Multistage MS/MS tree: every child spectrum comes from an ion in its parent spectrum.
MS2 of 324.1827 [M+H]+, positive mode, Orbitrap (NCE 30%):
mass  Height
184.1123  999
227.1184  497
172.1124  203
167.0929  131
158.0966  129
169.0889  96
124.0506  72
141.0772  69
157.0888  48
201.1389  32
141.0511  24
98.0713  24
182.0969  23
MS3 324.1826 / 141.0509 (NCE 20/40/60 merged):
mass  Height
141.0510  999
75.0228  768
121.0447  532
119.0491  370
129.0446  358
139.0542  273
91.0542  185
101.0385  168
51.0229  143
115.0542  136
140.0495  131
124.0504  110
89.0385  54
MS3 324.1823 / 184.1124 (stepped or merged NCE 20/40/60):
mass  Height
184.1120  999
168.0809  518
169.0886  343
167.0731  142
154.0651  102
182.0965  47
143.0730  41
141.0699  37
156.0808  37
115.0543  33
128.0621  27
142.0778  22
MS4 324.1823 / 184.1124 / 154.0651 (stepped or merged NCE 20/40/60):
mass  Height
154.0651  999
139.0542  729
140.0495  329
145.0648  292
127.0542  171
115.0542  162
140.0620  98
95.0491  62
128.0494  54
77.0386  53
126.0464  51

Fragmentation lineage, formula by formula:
C18H22N5O+, minus C5H8N4O gives C13H14N+, minus C2H6 gives C11H8N+
{"formula": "C18H21N5O", "smiles": "CC1=Nc2ccccc2C12CCN(C(=O)Nc1cnn(C)c1)CC2"}
